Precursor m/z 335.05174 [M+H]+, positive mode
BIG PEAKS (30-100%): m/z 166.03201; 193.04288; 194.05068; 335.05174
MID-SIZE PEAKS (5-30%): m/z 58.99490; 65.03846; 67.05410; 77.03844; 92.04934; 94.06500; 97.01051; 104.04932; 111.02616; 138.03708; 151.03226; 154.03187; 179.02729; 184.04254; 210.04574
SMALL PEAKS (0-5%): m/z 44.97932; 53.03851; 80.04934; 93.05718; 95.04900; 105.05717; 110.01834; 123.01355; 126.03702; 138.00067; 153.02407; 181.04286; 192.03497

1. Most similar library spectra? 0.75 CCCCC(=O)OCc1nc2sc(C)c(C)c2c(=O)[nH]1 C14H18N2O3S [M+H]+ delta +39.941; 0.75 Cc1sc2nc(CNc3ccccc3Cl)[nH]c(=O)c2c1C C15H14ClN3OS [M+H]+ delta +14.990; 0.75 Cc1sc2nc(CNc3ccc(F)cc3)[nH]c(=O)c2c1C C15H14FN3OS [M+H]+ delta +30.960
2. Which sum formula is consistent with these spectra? C15H14N2O3S2
3. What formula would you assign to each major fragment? 194.05068 C9H10N2OS+; 193.04288 C9H9N2OS+; 179.02729 C8H7N2OS+; 111.02616 C6H7S+; 97.01051 C5H5S+
4. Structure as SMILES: Cc1sc2nc(CS(=O)(=O)c3ccccc3)[nH]c(=O)c2c1C
5. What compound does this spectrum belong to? 5,6-dimethyl-2-[(phenylsulfonyl)methyl]thieno[2,3-d]pyrimidin-4(3H)-one
6. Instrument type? Orbitrap ID-X, MSn scans merged into one pseudo-MS2
7. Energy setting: stepped or merged NCE 20/30/40/60
